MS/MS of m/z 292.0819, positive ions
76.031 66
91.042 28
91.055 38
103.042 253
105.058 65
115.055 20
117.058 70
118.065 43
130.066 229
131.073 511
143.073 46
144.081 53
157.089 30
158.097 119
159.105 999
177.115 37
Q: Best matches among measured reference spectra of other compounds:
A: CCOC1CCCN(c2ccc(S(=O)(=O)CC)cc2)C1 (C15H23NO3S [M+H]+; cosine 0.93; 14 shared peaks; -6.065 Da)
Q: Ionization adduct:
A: [M+H]+
Q: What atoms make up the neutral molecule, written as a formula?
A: C12H15F2NO3S
Q: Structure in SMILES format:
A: O=S(=O)(c1ccc(N2CCCC(O)C2)cc1)C(F)F
Q: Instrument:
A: Bruker timsTOF Pro 2
Q: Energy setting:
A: 60 eV
Q: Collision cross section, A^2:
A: 166.2
